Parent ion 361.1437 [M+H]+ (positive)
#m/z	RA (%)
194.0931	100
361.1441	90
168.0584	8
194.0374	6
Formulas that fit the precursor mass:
C18H21ClN4O2 (+3.1 ppm), C17H22F2O6 (-5.6 ppm), C12H26ClFN4O3S (-9.4 ppm); 91 CHNOPSFCl formulas within 10 ppm
Predicted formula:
C18H21ClN4O2
SMILES:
O=C(Nc1ccnn1CC1CCOC1)N1CCc2c(Cl)cccc2C1
Which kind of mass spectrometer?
Bruker timsTOF Pro 2
Energy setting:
20 eV
CCS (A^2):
187.3
